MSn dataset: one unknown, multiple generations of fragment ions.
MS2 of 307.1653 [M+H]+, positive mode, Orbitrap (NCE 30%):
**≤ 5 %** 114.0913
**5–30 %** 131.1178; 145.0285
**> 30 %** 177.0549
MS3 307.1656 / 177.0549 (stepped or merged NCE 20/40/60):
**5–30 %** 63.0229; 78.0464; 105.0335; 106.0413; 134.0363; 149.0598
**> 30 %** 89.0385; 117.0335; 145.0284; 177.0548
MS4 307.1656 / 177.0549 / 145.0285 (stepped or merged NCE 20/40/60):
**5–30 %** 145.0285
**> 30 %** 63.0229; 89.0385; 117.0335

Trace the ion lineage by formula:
C16H23N2O4+, minus C6H14N2O gives C10H9O3+, minus CH4O gives C9H5O2+
formula	C16H22N2O4
smiles	COc1cc(C=CC(=O)NCCCCNC(C)=O)ccc1O
